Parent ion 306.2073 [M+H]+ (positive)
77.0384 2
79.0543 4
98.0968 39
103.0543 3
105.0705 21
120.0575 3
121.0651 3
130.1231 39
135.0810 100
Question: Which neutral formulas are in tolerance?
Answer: C15H28FNO4 (-0.7 ppm), C11H27N7OS (+0.8 ppm), C18H27NO3 (+3.0 ppm); 10 CHNOPSFCl formulas within 10 ppm
Question: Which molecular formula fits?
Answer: C18H27NO3
Question: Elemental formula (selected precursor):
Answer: C18H28NO3+
Question: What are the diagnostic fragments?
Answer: 77.0384 = phenyl
Question: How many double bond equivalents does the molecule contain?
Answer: 6
Question: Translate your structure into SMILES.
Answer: COCC1CCCCN1C(=O)CC(C)c1ccccc1OC
Question: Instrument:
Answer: Bruker timsTOF Pro 2
Question: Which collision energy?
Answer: 40 eV
Question: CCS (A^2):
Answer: 171.5
